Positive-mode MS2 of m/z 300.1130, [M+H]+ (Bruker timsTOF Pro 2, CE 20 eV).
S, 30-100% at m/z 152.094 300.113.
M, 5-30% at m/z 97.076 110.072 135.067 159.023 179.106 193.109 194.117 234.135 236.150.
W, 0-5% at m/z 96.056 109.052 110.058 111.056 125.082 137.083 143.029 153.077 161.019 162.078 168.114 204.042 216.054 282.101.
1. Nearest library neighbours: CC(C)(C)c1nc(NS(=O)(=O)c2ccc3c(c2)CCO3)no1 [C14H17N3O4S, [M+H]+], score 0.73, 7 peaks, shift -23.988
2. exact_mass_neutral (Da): 299.1052
3. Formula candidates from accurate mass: C11H17N5O3S (+1.7 ppm), C9H19FN3O5P (+3.6 ppm), C16H14FN3O2 (-4.3 ppm); 35 CHNOPSFCl formulas within 10 ppm
4. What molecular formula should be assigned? C11H17N5O3S
5. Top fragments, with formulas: 159.023 C5H7N2O2S+; 110.072 C5H8N3+; 97.076 C5H9N2+
6. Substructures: sulfonamide, pyrazole
7. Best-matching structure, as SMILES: CCn1cc(S(=O)(=O)Nc2noc(C(C)(C)C)n2)cn1
